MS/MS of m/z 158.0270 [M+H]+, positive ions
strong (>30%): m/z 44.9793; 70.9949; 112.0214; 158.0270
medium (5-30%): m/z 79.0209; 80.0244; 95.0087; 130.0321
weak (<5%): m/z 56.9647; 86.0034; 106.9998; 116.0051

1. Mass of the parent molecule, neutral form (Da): 157.0197
2. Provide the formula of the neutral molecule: C6H7NO2S
3. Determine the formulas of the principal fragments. 130.0321 C5H8NOS+, 112.0214 C5H6NS+
4. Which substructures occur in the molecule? carboxylic acid; thiazole
5. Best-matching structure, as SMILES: Cc1nc(CC(=O)O)cs1
6. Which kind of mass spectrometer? Orbitrap ID-X, MSn scans merged into one pseudo-MS2
7. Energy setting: NCE 15/20/40/60 merged
